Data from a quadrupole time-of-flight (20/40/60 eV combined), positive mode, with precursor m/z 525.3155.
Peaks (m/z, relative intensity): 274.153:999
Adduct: [2M+Na]+
Neutral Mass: 251.1634
Formula: C13H21N3O2
